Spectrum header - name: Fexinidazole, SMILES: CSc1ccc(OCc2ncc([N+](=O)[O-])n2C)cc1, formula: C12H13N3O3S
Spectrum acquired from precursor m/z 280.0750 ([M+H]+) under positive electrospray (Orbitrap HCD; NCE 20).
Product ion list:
peak_mz,I(rel),label
140.045,1.000,C5H6N3O2+
140.029,0.506,C7H8OS+
141.053,0.261,C5H7N3O2+
280.075,0.190,C12H14N3O3S+
55.041,0.095,
233.079,0.057,C11H11N3O3+
111.042,0.032,C4H5N3O+
110.047,0.029,C5H6N2O+
